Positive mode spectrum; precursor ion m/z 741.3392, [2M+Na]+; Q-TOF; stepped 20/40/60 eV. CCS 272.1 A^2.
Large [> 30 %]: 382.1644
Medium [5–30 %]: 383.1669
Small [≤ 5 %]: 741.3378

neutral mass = 359.1746
formula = C21H21N5O
fragments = 382.1644 C21H21N5NaO+
